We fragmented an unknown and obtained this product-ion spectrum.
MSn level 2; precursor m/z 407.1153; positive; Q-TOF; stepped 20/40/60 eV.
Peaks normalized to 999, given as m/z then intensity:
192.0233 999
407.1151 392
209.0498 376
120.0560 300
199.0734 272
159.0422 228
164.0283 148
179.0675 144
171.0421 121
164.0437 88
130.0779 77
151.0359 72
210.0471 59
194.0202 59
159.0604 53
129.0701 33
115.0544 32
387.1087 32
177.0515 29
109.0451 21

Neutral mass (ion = [M+H]+): 407.1153 - 1.0073 = 406.1080 Da.
Accurate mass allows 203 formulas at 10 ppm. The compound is C19H17F3N4OS (+1.2 ppm, 12 rings plus double bonds).
Main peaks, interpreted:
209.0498 C8H9N4OS+, loss of C11H9F3
199.0734 C11H10F3+, loss of C8H8N4OS
192.0233 C8H6N3OS+, loss of C11H12F3N
171.0421 C9H6F3+, loss of C10H12N4OS
159.0604 C11H8F+, loss of C8H10F2N4OS
159.0422 C8H6F3+, loss of C11H12N4OS
151.0359 C9H5F2+, loss of C10H13FN4OS
These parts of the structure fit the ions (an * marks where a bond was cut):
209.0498 *NC(=O)c1csc(-c2cnn(C)c2)n1
199.0734 *CC1(c2cccc(C(F)(F)F)c2)CC1
192.0233 *C(=O)c1csc(-c2cnn(C)c2)n1
Top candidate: 2-(1-methyl-1H-pyrazol-4-yl)-N-({1-[3-(trifluoromethyl)phenyl]cyclopropyl}methyl)-1,3-thiazole-4-carboxamide, C19H17F3N4OS, SMILES Cn1cc(-c2nc(C(=O)NCC3(c4cccc(C(F)(F)F)c4)CC3)cs2)cn1
